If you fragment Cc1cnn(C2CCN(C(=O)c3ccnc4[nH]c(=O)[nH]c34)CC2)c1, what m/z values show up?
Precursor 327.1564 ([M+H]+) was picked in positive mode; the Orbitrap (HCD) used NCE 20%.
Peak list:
Big peaks: 327.1568 [C16H19N6O2+] / 166.1341 [C9H16N3+] / 245.1039 [C12H13N4O2+] / 84.0808 [C5H10N+]
Mid-size peaks: 191.0566 [C8H7N4O2+] / 83.0603 [C4H7N2+]
Small peaks: 162.0304 [C7H4N3O2+] / 180.0407 / 203.0564 [C9H7N4O2+]
